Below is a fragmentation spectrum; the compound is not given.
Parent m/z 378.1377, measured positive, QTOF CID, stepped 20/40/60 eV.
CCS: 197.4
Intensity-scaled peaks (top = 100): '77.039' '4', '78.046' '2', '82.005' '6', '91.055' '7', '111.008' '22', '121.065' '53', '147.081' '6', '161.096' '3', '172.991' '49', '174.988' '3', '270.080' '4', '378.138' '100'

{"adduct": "[M+H]+", "formula": "C19H23NO5S", "smiles": "COc1ccc(CC2CCN(C(=O)c3ccc(S(C)(=O)=O)o3)CC2)cc1", "name": "1-(5-methanesulfonylfuran-2-carbonyl)-4-[(4-methoxyphenyl)methyl]piperidine"}
